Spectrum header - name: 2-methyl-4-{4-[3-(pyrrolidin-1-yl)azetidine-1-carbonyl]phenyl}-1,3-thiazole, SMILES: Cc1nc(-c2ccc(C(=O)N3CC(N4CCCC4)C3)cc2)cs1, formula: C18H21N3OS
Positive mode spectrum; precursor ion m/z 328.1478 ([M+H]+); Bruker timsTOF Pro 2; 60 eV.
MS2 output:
abundant	89.039 [C7H5+]; 133.011; 174.038 [C10H8NS+]
less abundant	84.081 [C5H10N+]; 110.097 [C7H12N+]; 130.065 [C9H8N+]; 147.027; 159.014 [C9H5NS+]; 173.029 [C10H7NS+]; 202.033 [C11H8NOS+]
low abundance	103.054; 141.057 [C10H7N+]
